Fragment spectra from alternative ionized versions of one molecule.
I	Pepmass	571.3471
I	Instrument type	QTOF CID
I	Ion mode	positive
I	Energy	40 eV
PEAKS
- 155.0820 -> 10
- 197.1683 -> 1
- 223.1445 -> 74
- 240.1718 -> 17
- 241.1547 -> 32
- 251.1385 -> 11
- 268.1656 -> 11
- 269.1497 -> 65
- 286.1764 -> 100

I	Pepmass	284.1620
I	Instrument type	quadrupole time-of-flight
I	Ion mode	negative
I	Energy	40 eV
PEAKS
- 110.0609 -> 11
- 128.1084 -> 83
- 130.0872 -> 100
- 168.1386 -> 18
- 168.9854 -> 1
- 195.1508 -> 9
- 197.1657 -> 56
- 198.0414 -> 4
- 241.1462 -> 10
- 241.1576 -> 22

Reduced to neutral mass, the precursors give 285.1699 from 571.3471 as [2M+H]+; 285.1693 from 284.1620 as [M-H]-.
Question: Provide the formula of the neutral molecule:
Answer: C13H23N3O4
Question: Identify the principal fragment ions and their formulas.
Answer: from the [2M+H]+ precursor, 286.1764 C13H24N3O4+; 269.1497 C13H21N2O4+; 241.1547 C12H21N2O3+; 240.1718 C12H22N3O2+; 223.1445 C12H19N2O2+
Question: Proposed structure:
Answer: CCC(C)C(NC(=O)C1CCCN(C(N)=O)C1)C(=O)O
